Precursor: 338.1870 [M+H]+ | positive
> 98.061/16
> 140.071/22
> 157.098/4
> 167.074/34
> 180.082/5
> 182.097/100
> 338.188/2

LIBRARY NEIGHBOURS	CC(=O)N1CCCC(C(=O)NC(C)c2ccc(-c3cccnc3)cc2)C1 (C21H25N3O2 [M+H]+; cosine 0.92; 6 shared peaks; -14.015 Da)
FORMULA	C20H23N3O2
FRAGMENTS	182.097 C13H12N+, 167.074 C12H9N+, 140.071 C7H10NO2+
SMILES	CC(NC(=O)CCN1CCCC1=O)c1ccc(-c2cccnc2)cc1
INSTRUMENT	Bruker timsTOF Pro 2
COLLISION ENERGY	stepped 20/40/60 eV
CCS	188.9
